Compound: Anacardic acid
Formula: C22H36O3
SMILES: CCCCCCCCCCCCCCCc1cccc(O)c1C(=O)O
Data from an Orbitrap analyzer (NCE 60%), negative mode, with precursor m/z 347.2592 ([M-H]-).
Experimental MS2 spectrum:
Big peaks: 303.268	106.042	121.029 | Mid-size peaks: 119.050	92.026
